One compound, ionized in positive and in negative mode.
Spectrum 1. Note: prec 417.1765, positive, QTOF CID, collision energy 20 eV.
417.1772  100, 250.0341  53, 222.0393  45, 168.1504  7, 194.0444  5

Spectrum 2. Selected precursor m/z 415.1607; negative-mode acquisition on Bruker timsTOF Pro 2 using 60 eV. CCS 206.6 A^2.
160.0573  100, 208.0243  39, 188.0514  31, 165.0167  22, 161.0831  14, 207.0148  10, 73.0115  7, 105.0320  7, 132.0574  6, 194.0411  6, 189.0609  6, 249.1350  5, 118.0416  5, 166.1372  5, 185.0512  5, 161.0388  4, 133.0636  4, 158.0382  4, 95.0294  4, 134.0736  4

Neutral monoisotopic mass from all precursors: 416.1692 from 417.1765 as [M+H]+, 416.1680 from 415.1607 as [M-H]-.
Question: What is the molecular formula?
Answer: C21H25FN4O2S
Question: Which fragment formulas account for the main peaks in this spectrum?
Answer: from the [M-H]- precursor, 208.0243 C10H7FNOS-, 118.0416 C6H4N3-, 95.0294 C6H4F-
Question: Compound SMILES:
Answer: N(C(=O)Cn1c(-c2ccc(F)cc2)c(C)sc1=O)c1cnn(CC(C)C)c1CC
